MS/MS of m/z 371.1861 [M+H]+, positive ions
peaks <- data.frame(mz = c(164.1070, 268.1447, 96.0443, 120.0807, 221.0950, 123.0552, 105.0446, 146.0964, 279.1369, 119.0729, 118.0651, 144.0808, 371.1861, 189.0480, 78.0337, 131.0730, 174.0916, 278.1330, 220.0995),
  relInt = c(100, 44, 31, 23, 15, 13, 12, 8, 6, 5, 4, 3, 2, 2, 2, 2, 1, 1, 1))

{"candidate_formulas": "C17H29F3O3S (-0.3 ppm), C23H22N4O (-1.5 ppm), C12H24F2N6O5 (+3.2 ppm); 32 CHNOPSFCl formulas within 5 ppm", "formula": "C23H22N4O", "fragments": "279.1369 C17H17N3O+, 164.1070 C10H14NO+, 146.0964 C10H12N+, 120.0807 C8H10N+, 119.0729 C8H9N+", "name": "2-[4-(morpholin-4-yl)phenyl]-N-phenylimidazo[1,2-a]pyridin-3-amine", "smiles": "c1ccc(Nc2c(-c3ccc(N4CCOCC4)cc3)nc3ccccn23)cc1", "instrument": "Orbitrap ID-X", "collision_energy": "60% (normalized)"}
